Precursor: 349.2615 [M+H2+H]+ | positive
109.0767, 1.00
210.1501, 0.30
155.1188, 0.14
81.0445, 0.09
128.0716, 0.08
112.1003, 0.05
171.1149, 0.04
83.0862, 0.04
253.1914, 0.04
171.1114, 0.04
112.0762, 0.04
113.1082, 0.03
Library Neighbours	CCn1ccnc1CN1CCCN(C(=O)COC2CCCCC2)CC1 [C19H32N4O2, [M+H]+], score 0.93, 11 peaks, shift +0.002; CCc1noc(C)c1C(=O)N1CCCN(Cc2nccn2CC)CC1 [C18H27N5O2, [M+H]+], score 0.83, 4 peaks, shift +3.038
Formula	C16H34N4O2S
Precursor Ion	C16H37N4O2S+
Fragments	112.1003 C6H12N2+; 109.0767 C6H9N2+; 81.0445 C4H5N2+
Rdbe	2
Smiles	CCS(=O)(=O)NCCCN1CCN(C2CCN(C)CC2)C(C)C1
Instrument	Bruker timsTOF Pro 2
Collision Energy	40 eV
Ccs	186.1
